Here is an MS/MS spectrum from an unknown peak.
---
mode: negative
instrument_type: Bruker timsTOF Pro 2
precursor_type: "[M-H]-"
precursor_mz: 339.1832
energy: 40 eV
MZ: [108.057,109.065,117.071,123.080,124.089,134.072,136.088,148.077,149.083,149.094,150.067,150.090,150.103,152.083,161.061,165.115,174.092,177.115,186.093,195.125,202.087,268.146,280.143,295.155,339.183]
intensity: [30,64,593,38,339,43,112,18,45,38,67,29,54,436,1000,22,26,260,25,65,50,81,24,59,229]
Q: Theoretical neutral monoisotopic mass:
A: 340.1899
Q: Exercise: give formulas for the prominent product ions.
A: 268.146 C16H18N3O-; 177.115 C9H13N4-; 161.061 C10H9O2-; 152.083 C7H10N3O-; 150.067 C7H8N3O-; 136.088 C7H10N3-; 124.089 C6H10N3-; 117.071 C9H9-
Q: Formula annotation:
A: C19H24N4O2
Q: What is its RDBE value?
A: 10
Q: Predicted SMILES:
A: CC(C)c1n[nH]c(C2CN(C(=O)c3ccc4c(c3)CCC4)CCO2)n1
